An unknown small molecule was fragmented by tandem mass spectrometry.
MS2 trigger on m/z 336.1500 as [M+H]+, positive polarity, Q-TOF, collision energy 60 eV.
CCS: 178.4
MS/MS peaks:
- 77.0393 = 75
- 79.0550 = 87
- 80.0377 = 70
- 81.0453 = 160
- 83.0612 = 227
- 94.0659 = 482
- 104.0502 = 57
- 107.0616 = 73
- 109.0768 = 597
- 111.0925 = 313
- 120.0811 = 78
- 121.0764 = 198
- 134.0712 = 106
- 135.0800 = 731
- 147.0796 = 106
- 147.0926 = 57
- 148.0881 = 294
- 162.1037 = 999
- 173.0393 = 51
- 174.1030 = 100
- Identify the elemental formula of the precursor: C15H22N5O2S+
- Main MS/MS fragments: 162.1037 C9H12N3+, 148.0881 C8H10N3+, 111.0925 C6H11N2+, 109.0768 C6H9N2+, 94.0659 C6H8N+
- Molecular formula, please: C15H21N5O2S
- Rings/DBs: 8
- Can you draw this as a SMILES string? CCn1c(S(=O)(=O)Nc2nc(C)c3c(n2)CCCC3)cnc1C
